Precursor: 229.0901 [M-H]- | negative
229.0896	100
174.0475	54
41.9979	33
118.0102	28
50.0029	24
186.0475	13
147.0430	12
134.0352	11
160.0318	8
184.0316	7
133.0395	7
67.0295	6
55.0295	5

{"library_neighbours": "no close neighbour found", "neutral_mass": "230.0979", "formula": "C9H12F2N4O", "precursor_ion": "C9H11F2N4O-", "diagnostic_ions": "41.9979 = cyanate", "smiles": "O=c1cc(C(F)F)[nH]c(N2CCNCC2)n1", "instrument": "Orbitrap ID-X", "collision_energy": "NCE 45%"}
